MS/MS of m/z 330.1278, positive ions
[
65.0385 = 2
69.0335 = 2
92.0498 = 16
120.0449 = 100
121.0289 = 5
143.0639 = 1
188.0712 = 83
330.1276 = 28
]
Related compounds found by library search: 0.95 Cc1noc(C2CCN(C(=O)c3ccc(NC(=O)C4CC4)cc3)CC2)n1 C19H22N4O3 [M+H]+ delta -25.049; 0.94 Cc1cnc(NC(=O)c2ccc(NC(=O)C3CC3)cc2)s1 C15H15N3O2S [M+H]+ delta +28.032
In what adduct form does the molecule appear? [M+H]+
Neutral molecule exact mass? 329.1198
Formula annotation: C17H19N3O2S
Assigned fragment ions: 188.0712 C11H10NO2+; 120.0449 C7H6NO+; 92.0498 C6H6N+
Best-matching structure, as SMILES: CC(C)c1cnc(NC(=O)c2ccc(NC(=O)C3CC3)cc2)s1
Instrument: Bruker timsTOF Pro 2
CE: stepped 20/40/60 eV
CCS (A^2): 188.1
